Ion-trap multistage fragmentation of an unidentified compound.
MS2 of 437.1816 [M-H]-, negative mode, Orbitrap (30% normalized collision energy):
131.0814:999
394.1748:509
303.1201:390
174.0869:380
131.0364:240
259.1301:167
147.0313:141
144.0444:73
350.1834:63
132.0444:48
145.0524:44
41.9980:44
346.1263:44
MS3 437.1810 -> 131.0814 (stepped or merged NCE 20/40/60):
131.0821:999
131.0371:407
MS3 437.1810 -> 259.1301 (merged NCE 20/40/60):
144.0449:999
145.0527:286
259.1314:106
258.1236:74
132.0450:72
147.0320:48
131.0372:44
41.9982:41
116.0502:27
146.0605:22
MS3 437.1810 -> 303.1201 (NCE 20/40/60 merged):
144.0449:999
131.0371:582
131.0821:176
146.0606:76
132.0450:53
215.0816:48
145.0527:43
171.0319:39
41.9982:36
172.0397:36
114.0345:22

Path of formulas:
C23H25N4O5- -(C8H8NO)-> C15H17N3O4-
Q: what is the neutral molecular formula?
C23H26N4O5
Top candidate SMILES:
NC(=O)NCCCC(NC(=O)Cn1ccc2cc(OCc3ccccc3)ccc21)C(=O)O
Name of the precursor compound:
EiM08-11065
